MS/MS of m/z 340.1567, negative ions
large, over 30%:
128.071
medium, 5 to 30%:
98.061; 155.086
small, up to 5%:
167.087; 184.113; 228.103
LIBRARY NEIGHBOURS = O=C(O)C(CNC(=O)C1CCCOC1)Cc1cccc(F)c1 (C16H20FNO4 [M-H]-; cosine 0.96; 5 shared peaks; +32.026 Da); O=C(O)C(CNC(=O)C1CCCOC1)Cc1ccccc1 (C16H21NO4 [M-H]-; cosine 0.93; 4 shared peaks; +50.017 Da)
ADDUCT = [M-H]-
CANDIDATE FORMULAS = C18H28FNS2 (-2.2 ppm), C14H25F2NO6 (-3.0 ppm), C20H23NO4 (+3.7 ppm), C15H23F4NO3 (+7.5 ppm), C10H25Cl2N9 (+8.7 ppm); 39 CHNOPSFCl formulas within 10 ppm
FORMULA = C20H23NO4
FRAGMENTS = 155.086 C12H11-; 128.071 C6H10NO2-; 98.061 C5H8NO-
SMILES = C1(C(=O)NCC(Cc2ccc3ccccc3c2)C(=O)O)CCCOC1
INSTRUMENT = Bruker timsTOF Pro 2
COLLISION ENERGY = 40 eV
CCS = 191.2
